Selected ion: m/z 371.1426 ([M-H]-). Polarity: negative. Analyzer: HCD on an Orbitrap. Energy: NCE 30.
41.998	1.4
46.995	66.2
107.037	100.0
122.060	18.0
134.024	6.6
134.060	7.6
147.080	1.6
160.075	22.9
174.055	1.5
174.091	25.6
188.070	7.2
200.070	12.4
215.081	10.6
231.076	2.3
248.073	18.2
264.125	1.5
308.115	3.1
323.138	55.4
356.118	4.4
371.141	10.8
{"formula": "C20H24N2O3S", "fragments": "323.138 C19H19N2O3-, 215.081 C12H11N2O2-, 200.070 C12H10NO2-, 174.091 C11H12NO-, 160.075 C10H10NO-, 122.060 C7H8NO-, 107.037 C6H5NO-, 46.995 CH3S-", "neutral_losses": "CH4S (methanethiol) to 323.138", "smiles": "COc1ccc(NC(=O)C(CCSC)NC(=O)c2ccc(C)cc2)cc1"}
